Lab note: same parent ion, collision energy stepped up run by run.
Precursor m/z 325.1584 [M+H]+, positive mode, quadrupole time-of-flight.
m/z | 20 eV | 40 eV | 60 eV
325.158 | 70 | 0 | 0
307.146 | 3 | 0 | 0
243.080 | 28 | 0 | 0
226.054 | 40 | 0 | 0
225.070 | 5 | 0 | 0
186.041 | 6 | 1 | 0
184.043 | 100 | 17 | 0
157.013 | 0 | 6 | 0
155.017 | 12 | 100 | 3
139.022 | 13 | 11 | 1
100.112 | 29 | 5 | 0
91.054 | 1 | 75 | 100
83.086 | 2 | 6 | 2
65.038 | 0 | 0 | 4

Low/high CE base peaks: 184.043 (C8H10NO2S+) / 91.054 (C7H7+).
Fragments	243.080 C10H15N2O3S+, 226.054 C10H12NO3S+, 184.043 C8H10NO2S+, 155.017 C7H7O2S+, 139.022 C7H7OS+, 100.112 C6H14N+, 91.054 C7H7+
Formula	C16H24N2O3S
Name	N-cyclohexyl-3-(4-methylbenzenesulfonamido)propanamide
Smiles	Cc1ccc(S(=O)(=O)NCCC(=O)NC2CCCCC2)cc1
